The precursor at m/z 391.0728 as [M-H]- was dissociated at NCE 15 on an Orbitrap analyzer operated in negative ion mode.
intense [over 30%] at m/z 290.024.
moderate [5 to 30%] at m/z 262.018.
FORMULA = C16H14ClFN6O3
SMILES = c1cc(-c2nnn(CC(N)CC(=O)O)n2)ccc1Oc1ncc(Cl)cc1F
